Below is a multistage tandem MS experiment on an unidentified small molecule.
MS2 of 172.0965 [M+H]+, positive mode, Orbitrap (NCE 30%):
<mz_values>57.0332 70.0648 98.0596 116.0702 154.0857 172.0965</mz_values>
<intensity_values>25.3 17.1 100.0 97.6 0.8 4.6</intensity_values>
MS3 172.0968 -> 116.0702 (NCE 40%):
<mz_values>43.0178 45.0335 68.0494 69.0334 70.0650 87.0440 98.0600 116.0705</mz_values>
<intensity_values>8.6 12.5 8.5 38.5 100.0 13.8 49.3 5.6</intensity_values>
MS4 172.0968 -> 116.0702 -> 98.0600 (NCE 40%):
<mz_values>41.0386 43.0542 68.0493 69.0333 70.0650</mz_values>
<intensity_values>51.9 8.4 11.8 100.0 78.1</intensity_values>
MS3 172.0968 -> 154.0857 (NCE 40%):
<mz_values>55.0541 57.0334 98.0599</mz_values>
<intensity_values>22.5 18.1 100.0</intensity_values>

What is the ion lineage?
C8H14NO3+ -(C3H4O)-> C5H10NO2+ -(H2O)-> C5H8NO+
C8H14NO3+ -(H2O)-> C8H12NO2+
{"formula": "C8H13NO3", "smiles": "CCC(=O)N1CCC(C(=O)O)C1"}
